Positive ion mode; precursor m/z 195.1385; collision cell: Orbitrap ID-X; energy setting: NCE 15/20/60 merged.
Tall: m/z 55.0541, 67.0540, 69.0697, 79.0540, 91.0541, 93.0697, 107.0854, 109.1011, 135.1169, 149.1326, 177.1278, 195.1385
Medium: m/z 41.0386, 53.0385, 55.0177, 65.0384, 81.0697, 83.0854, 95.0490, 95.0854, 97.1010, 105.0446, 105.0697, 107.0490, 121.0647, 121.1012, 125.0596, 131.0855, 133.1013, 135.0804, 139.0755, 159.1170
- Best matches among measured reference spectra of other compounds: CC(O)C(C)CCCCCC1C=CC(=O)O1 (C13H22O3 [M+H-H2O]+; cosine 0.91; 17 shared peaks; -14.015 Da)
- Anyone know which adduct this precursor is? [M+H-H2O]+
- Formula: C12H20O3
- Precursor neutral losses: H2O (water) to 177.1278, CH2O2 (formic acid (or H2O + CO)) to 149.1326
- What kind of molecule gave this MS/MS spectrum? Organoheterocyclic compounds > Dihydrofurans > Furanones
- What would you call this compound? 5-(6-Methyl-6-hydroxyheptyl)furan-2(5H)-one
- Which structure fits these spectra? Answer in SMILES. CC(C)(O)CCCCCC1C=CC(=O)O1
